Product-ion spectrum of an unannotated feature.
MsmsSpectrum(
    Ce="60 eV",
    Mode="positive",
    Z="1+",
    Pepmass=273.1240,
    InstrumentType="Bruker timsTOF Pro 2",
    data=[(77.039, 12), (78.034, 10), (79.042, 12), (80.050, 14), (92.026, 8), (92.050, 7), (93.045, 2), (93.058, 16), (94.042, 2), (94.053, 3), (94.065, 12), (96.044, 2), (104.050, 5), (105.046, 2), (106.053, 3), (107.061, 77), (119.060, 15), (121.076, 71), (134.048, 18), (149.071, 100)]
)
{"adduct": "[M+H]+", "formula": "C15H16N2O3", "smiles": "COc1cccc(OCC(=O)N(C)c2cccnc2)c1", "name": "2-(3-methoxyphenoxy)-N-methyl-N-(pyridin-3-yl)acetamide"}
